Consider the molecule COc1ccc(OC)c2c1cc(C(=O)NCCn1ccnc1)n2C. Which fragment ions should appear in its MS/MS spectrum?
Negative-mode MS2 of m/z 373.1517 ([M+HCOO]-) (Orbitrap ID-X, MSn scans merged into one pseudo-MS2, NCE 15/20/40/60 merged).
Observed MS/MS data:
major, 30-100%: 67.030 [C3H3N2-]	160.040	327.146 [C17H19N4O3-]
moderate, 5-30%: 44.998	159.032	175.064	190.087 [C11H12NO2-]
minor, 0-5%: 41.998 [CNO-]	162.019	174.056 [C10H8NO2-]	297.099 [C15H13N4O3-]	312.122
